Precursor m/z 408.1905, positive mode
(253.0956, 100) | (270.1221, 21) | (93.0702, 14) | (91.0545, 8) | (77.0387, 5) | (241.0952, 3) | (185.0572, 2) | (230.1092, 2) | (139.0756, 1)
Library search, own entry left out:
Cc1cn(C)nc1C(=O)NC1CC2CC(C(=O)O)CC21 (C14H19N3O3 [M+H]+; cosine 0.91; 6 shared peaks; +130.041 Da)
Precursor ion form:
[M+H]+
Formulas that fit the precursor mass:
C20H29ClF3NO2 (-1.6 ppm), C21H24F3N3O2 (+2.9 ppm), C17H31FN3O3PS (+6.0 ppm); 109 CHNOPSFCl formulas within 10 ppm
Which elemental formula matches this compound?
C21H24F3N3O2
Peak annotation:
270.1221 C13H15F3N3+; 253.0956 C13H12F3N2+; 93.0702 C7H9+; 91.0545 C7H7+; 77.0387 C6H5+
Which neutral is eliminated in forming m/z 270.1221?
C8H10O2
Indicative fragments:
91.0545 = benzyl/tropylium; 77.0387 = phenyl
Canonical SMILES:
Cc1cc(C)n(-c2ccc(CNC(=O)C3CC34CCOCC4)c(C(F)(F)F)c2)n1
Instrument:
Bruker timsTOF Pro 2
Which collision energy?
40 eV
CCS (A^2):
184.7
